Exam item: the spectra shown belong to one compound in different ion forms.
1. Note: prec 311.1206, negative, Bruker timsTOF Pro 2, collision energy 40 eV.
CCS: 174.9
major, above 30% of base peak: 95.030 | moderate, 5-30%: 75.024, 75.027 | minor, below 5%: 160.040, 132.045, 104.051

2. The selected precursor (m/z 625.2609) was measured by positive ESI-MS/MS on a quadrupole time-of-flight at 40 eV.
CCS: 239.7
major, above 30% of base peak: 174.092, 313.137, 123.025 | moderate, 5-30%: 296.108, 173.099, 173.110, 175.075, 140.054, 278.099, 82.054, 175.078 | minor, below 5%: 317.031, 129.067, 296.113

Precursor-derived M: 312.1279 from 311.1206 as [M-H]-, 312.1268 from 625.2609 as [2M+H]+.
What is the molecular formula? C18H17FN2O2. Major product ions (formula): from the [2M+H]+ precursor, 296.108 C18H15FNO2+, 174.092 C11H12NO+, 129.067 C5H9N2O2+, 82.054 C4H6N2+. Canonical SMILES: O=C1CCC(NC(=O)c2ccccc2F)C(c2ccccc2)N1.
